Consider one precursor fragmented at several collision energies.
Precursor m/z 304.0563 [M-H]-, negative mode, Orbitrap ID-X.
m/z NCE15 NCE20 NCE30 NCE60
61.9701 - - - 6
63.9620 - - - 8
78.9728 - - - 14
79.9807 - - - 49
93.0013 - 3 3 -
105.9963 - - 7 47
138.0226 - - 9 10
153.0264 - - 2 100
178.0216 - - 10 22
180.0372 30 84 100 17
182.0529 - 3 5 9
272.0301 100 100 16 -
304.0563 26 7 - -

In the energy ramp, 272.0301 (C10H8F2N3O2S-) starts as the base peak and 153.0264 (C7H3F2N2-) ends as it.
1. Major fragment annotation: 272.0301 C10H8F2N3O2S-; 180.0372 C8H4F2N3-; 153.0264 C7H3F2N2-; 105.9963 C2H4NO2S-; 79.9807 H2NO2S-; 78.9728 HNO2S-
2. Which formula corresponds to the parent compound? C11H13F2N3O3S
3. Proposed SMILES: COCCS(=O)(=O)NCc1nc2c(F)c(F)ccc2[nH]1
